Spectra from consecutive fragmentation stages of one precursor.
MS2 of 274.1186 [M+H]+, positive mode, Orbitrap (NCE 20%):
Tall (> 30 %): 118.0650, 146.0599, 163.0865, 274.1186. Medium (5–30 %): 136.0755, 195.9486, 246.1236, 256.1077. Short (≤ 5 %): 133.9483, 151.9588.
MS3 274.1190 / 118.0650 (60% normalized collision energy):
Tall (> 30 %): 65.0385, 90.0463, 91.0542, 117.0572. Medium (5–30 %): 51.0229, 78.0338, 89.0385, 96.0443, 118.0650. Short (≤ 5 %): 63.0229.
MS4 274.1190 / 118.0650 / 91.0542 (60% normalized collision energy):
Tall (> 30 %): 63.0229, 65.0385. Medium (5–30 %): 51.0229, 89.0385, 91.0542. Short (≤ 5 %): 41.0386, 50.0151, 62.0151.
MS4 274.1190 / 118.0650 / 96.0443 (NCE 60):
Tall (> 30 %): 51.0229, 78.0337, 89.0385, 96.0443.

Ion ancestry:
C14H16N3O3+, minus C6H8N2O3 gives C8H8N+, minus CHN gives C7H7+
Composition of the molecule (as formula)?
C14H15N3O3
Proposed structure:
c1ccc2c(n1)C(C(=O)NC1CCC(=O)NC1=O)CC2
